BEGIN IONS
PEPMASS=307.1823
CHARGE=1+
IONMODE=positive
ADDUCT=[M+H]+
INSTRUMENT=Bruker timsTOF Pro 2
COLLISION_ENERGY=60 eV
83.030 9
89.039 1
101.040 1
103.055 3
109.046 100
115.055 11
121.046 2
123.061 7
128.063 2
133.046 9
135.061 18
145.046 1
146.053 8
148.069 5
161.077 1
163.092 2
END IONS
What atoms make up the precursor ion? C17H24FN2O2+. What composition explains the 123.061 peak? C8H8F+. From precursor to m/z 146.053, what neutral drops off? C7H17N2O2. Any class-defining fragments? 109.046 = fluorobenzyl. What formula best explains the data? C17H23FN2O2. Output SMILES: O=C(NCC1CCCO1)N1CCC(Cc2ccc(F)cc2)C1.
